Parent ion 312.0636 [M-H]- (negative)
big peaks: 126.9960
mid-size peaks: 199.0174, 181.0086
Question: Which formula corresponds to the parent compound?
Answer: C14H16ClNO5
Question: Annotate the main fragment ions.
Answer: 126.9960 C6H4ClO-
Question: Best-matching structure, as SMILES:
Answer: C(=O)(C(C)Oc1ccccc1Cl)N1CCOCC1C(=O)O
Question: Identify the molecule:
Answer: 4-[2-(2-chlorophenoxy)propanoyl]morpholine-3-carboxylic acid
Question: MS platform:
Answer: Bruker timsTOF Pro 2
Question: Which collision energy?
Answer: 40 eV
Question: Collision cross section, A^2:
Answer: 252.1
